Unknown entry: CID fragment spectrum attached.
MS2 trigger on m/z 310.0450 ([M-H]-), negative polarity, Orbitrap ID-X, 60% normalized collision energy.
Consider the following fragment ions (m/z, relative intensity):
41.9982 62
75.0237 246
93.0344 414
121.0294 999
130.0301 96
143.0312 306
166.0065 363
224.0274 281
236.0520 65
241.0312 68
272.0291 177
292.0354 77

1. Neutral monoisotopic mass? 311.0525
2. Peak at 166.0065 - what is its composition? C8H5ClNO-
3. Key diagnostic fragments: 41.9982 = cyanate
4. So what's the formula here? C15H12ClF2NO2
5. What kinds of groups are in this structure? amide; benzene ring; aryl chloride
6. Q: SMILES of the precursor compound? Cc1ccc(Cl)cc1NC(=O)c1ccc(OC(F)F)cc1
7. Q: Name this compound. N-(5-chloro-2-methylphenyl)-4-(difluoromethoxy)benzamide
